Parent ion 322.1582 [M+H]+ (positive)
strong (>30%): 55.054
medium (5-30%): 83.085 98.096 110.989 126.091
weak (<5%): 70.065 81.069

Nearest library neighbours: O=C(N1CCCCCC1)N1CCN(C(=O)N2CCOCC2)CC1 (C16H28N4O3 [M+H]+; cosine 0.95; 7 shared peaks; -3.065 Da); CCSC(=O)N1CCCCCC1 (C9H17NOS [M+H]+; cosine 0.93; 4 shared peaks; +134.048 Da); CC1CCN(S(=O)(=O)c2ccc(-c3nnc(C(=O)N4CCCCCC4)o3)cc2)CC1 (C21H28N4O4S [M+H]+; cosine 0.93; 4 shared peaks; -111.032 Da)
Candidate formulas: C16H23N3O2S (-0.5 ppm), C14H25FNO4P (+1.2 ppm), C11H24ClN7S (+2.1 ppm), C13H24FN3O3S (-4.1 ppm); 16 CHNOPSFCl formulas within 5 ppm
Anyone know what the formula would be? C16H23N3O2S
What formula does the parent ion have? C16H24N3O2S+
Predicted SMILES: O=C(c1cccs1)N1CCN(C(=O)N2CCCCCC2)CC1
Instrument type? Orbitrap ID-X
Collision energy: NCE 60
